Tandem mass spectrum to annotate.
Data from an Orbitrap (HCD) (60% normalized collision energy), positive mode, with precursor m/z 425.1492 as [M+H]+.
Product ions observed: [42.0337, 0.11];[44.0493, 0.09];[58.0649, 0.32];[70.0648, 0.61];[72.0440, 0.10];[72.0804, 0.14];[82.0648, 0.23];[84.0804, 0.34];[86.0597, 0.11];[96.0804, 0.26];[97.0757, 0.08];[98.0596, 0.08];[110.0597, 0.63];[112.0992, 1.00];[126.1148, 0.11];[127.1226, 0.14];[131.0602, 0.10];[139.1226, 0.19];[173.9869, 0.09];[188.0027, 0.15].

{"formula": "C20H26Cl2N4O2", "smiles": "Cc1nc(CN2CCCN(C(C)C(=O)Nc3cccc(Cl)c3Cl)CC2)oc1C"}
